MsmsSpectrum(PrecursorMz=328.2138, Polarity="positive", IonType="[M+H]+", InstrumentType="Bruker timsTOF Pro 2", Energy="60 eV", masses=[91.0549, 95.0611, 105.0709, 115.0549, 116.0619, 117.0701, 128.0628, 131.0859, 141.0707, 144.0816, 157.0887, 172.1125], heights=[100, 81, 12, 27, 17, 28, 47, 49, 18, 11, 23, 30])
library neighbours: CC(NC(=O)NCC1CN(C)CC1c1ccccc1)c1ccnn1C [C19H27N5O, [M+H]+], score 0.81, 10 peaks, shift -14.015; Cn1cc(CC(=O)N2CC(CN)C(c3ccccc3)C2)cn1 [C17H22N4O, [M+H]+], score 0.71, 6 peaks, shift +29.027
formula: C18H25N5O
precursor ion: C18H26N5O+
diagnostic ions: 91.0549 = benzyl/tropylium
groups: tertiary amine, urea, benzene ring, pyrrolidine, pyrazole
smiles: c1(CNC(=O)NCC2CN(C)CC2c2ccccc2)cc(C)n[nH]1
